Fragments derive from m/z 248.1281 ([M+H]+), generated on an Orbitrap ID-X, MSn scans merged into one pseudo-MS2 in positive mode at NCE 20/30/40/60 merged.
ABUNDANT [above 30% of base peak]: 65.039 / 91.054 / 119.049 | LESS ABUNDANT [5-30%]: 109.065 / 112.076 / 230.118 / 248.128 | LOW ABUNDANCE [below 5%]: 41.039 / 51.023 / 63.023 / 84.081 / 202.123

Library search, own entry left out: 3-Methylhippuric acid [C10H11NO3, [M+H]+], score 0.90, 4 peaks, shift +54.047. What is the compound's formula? C14H17NO3. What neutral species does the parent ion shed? H2O (water) to 230.118. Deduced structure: Cc1ccc(C(=O)N2CCCC(C(=O)O)C2)cc1.
